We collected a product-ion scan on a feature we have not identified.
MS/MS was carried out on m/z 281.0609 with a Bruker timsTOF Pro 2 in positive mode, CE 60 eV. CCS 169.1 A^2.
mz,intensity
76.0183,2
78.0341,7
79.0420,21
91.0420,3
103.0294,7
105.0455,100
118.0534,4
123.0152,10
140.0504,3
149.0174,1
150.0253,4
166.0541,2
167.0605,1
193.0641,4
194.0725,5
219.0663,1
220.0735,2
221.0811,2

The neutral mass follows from [M+H]+ as 281.0609 - 1.0073 = 280.0536 Da.
Mass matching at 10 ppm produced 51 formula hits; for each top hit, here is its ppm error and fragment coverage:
C13H8N6S +1.8 ppm, 100%
C10H9FN6OS -2.3 ppm, 97%
C7H10F2N6O2S -6.3 ppm, 96%
C12H12N2O4S +6.6 ppm, 97%
C9H8N6O5 -7.1 ppm, 95%
Candidate C13H8N6S preferred (+1.8 ppm, RDBE 13); candidates such as C10H9FN6OS achieve the same coverage only with more heteroatom kinds.
Top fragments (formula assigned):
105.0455 C6H5N2+, loss of C7H4N4S
103.0294 C6H3N2+, loss of C7H6N4S
79.0420 C5H5N+, loss of C8H4N5S
78.0341 C5H4N+, loss of C8H5N5S
Interpreted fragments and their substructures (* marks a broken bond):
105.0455 *c1ccc(C#N)cn1
103.0294 *c1ccc(C#N)cn1
79.0420 *c1ccncc1
78.0341 *c1ccncc1
Final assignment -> 6-{[5-(pyridin-4-yl)-4H-1,2,4-triazol-3-yl]sulfanyl}pyridine-3-carbonitrile, C13H8N6S, N#Cc1ccc(Sc2nnc(-c3ccncc3)[nH]2)nc1
